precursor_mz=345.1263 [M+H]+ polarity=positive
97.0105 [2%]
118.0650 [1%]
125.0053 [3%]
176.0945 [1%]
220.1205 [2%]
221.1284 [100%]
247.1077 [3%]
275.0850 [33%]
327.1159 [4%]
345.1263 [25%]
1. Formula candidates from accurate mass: C13H21ClN6OS (+1.2 ppm), C18H20N2O3S (-1.3 ppm), C11H17FN8O2S (+3.2 ppm), C19H21O4P (+3.7 ppm), C13H23F3N2OS2 (-4.0 ppm); 40 CHNOPSFCl formulas within 5 ppm
2. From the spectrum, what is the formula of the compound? C18H20N2O3S
3. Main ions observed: 327.1159 C18H19N2O2S+; 275.0850 C14H15N2O2S+; 221.1284 C12H17N2O2+
4. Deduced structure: CN1C(=O)C(C)(C)COc2ccc(NC(=O)Cc3cccs3)cc21
5. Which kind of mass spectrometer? Orbitrap ID-X
6. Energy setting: 15% (normalized)
